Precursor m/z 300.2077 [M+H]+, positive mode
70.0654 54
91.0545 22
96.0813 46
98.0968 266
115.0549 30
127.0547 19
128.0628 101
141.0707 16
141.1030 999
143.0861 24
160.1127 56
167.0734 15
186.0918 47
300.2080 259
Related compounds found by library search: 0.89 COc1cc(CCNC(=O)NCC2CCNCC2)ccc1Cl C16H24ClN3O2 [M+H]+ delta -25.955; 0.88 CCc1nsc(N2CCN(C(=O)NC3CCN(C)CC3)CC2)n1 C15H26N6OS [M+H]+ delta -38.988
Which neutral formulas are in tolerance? C15H26FN3O2 (-1.6 ppm), C18H25N3O (+2.2 ppm), C15H29N3OS (-9.1 ppm); 11 CHNOPSFCl formulas within 10 ppm
Molecular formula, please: C18H25N3O
Annotate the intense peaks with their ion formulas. 141.1030 C7H13N2O+; 128.0628 C10H8+; 98.0968 C6H12N+
Groups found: tertiary amine, urea, benzene ring, pyrrolidine
Compound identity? N-[(1-methylpyrrolidin-2-yl)methyl]-5-phenyl-1,2,3,6-tetrahydropyridine-1-carboxamide
In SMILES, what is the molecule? CN1CCCC1CNC(=O)N1CCC=C(c2ccccc2)C1
Instrument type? Bruker timsTOF Pro 2
CE: stepped 20/40/60 eV
CCS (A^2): 179.2
